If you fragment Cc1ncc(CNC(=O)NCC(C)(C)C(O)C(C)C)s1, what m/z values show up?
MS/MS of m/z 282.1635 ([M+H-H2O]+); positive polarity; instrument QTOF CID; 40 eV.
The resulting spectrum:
69.069  6 | 70.995  6 | 100.022  18 | 111.118  9 | 112.022  38 | 113.030  17 | 155.028  100 | 157.025  7 | 157.029  4
